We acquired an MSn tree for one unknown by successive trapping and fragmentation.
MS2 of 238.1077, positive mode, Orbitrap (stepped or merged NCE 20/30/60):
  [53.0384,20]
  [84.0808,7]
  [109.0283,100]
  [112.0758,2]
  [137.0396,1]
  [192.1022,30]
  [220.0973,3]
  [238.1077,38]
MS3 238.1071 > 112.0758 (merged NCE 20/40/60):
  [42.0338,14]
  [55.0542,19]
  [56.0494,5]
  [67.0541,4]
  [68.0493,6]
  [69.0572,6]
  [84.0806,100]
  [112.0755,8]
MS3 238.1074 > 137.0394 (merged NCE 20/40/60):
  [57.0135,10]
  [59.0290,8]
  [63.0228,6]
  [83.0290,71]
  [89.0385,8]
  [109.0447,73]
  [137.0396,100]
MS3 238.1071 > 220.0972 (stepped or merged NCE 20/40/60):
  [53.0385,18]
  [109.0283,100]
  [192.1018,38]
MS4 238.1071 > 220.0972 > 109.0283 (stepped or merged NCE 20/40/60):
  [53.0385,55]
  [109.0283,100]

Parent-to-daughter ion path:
C12H16NO4+ -(C6H6O3)-> C6H10NO+
C12H16NO4+ -(H2O)-> C12H14NO3+ -(C6H9NO)-> C6H5O2+
Adduct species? [M+H]+
Predicted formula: C12H15NO4
Deduced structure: Cc1ccc(C(=O)N2CCC(C)(C(=O)O)C2)o1
